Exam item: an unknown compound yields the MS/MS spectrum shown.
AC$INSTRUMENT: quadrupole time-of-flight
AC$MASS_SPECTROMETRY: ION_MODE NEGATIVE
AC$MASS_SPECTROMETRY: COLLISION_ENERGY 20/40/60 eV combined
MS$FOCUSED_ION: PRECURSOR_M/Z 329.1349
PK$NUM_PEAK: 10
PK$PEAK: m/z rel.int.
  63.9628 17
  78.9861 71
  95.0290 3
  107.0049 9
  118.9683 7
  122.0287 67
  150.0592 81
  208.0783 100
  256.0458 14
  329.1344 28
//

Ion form [M-H]-; neutral M computed as 329.1349 + 1.0073 = 330.1422.
formula_candidates=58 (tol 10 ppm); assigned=C15H23FN2O3S; error=+2.5 ppm; rdbe=5
Fragment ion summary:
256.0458 C11H11FNO3S-, loss of diethylamine (C4H11N)
150.0592 C5H12NO2S-, loss of C10H10FNO
122.0287 C3H8NO2S-, loss of C12H14FNO
78.9861 CH3O2S-, loss of C14H19FN2O
63.9628 O2S-, loss of C15H22FN2O
The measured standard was 2-(diethylsulfamoyl)-N-[2-(3-fluorophenyl)propan-2-yl]acetamide (C15H23FN2O3S), SMILES CCN(CC)S(=O)(=O)CC(=O)NC(C)(C)c1cccc(F)c1.
